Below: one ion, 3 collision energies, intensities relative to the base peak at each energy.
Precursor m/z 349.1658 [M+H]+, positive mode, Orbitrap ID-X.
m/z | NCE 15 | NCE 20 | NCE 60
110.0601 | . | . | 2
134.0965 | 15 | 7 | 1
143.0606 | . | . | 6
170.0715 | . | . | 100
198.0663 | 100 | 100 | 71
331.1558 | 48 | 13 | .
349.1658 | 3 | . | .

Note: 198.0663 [C11H8N3O+] is the top peak at low CE, replaced by 170.0715 [C10H8N3+] once the energy is high.
Assign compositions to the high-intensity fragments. 331.1558 C20H19N4O+, 198.0663 C11H8N3O+, 170.0715 C10H8N3+, 134.0965 C9H12N+
Molecular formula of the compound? C20H20N4O2
Proposed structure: CC(NC(=O)c1ccc(Nc2ncccn2)cc1)C(O)c1ccccc1
